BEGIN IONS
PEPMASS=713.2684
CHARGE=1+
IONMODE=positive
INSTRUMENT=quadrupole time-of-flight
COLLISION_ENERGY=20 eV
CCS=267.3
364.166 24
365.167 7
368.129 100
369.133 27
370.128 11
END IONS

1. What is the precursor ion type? [2M+Na]+
2. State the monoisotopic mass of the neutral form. 345.1399
3. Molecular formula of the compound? C19H23NO3S
